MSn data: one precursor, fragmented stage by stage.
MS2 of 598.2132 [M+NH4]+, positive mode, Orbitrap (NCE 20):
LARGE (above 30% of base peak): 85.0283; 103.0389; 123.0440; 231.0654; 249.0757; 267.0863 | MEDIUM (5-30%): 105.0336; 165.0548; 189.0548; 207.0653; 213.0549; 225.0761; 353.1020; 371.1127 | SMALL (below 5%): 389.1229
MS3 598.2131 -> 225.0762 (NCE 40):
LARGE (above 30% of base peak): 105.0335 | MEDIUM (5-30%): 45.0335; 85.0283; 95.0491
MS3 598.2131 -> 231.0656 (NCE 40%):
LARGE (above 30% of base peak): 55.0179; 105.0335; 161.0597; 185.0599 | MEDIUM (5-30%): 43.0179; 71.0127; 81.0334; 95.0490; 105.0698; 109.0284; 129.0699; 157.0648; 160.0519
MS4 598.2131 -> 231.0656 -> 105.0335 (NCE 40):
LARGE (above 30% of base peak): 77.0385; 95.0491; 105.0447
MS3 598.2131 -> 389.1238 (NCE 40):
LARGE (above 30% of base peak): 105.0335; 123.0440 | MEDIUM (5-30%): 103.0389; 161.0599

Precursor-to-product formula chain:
C27H36NO14+ -(C16H23NO9)-> C11H13O5+
C27H36NO14+ -(C14H25NO10)-> C13H11O4+ -(C6H6O3)-> C7H5O+
C27H36NO14+ -(C7H15NO6)-> C20H21O8+
Q: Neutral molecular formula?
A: C27H32O14
Q: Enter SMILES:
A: O=C(OCC1OC(Oc2ccc(O)cc2COC(=O)C2(O)C(O)CCC(O)C2O)C(O)C(O)C1O)c1ccccc1
